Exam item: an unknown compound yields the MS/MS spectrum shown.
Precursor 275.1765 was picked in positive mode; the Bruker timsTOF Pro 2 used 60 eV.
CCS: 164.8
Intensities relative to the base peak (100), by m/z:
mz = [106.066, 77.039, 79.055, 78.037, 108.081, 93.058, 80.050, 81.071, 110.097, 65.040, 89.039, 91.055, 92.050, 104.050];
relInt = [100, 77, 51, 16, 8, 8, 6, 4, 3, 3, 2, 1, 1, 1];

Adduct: [M+H]+
Formula: C16H22N2O2
Smiles: COC(=O)C12CCCC1CN(Cc1cccnc1C)C2
